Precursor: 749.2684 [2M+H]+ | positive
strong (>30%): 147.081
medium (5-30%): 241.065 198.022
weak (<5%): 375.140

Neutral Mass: 374.1300
Formula: C19H22N2O4S
Precursor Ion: C38H45N4O8S2+
Groups: amide, sulfonamide, benzene ring
Smiles: C=CCOc1ccc(CN(C)C(=O)c2cccc(S(=O)(=O)NC)c2)cc1
Name: N-methyl-3-(methylsulfamoyl)-N-{[4-(prop-2-en-1-yloxy)phenyl]methyl}benzamide
Instrument: Bruker timsTOF Pro 2
Collision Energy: 40 eV
Ccs: 265.4
